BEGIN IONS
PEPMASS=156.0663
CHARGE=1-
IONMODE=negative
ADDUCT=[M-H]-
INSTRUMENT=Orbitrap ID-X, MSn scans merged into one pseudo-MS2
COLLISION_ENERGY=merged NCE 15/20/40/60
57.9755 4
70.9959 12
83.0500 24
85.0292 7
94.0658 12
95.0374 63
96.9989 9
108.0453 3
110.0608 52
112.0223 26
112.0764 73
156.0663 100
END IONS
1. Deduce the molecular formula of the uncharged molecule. C7H11NO3
2. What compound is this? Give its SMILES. CN(C)C(=O)C1(C(=O)O)CC1
